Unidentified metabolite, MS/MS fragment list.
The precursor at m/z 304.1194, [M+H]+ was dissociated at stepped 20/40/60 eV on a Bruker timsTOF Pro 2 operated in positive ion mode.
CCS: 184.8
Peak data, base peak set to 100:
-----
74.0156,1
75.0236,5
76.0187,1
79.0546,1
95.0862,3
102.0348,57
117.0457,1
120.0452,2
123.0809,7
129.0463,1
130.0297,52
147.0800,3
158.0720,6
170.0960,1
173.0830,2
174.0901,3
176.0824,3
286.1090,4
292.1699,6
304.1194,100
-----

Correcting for [M+H]+, the parent compound comes out at 304.1194 - 1.0073 = 303.1121 Da.
Formula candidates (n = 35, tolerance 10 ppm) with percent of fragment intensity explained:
C17H13N5O +0.4 ppm, 97%
C14H14FN5O2 -3.4 ppm, 97%
C15H18N3O2P -5.1 ppm, 97%
C16H18ClN3O -5.7 ppm, 97%
Coverage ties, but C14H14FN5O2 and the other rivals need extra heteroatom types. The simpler C17H13N5O is right (+0.4 ppm; RDBE 14).
Product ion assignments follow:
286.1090 C17H12N5+, loss of water (H2O)
158.0720 C9H8N3+, loss of C8H6N2O
130.0297 C8H4NO+, loss of C9H10N4
102.0348 C7H4N+, loss of C10H10N4O
75.0236 C6H3+, loss of C11H11N5O
Record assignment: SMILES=Cn1cnc(-c2cccc(NC(=O)c3cccc(C#N)c3)c2)n1; formula=C17H13N5O
